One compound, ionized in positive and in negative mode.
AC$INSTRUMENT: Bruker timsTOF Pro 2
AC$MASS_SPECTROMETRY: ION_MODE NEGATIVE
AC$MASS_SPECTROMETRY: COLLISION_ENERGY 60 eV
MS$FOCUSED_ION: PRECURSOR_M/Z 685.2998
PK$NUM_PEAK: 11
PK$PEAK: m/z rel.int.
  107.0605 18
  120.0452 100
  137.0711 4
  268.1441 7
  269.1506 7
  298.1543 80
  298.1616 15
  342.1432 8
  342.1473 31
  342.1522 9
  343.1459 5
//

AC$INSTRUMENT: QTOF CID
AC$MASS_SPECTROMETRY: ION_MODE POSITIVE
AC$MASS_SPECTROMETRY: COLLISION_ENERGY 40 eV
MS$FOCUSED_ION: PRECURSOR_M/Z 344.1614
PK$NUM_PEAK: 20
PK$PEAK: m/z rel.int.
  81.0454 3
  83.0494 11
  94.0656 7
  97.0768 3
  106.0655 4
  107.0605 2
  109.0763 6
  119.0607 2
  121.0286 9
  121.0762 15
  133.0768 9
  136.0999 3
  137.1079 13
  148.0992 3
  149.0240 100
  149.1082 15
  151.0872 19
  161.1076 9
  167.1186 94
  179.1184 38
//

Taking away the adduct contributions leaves 343.1535 from 685.2998 as [2M-H]-, 343.1541 from 344.1614 as [M+H]+.
Formula	C18H21N3O4
Fragments	from the [2M-H]- precursor, 342.1473 C18H20N3O4-; 298.1543 C17H20N3O2-; 268.1441 C16H18N3O-; 120.0452 C7H6NO-; 107.0605 C6H7N2-
Name	3-({[(2R,3S)-2-(1-ethyl-1H-pyrazol-5-yl)oxolan-3-yl]methyl}carbamoyl)benzoic acid
Smiles	CCn1nccc1C1OCCC1CNC(=O)c1cccc(C(=O)O)c1
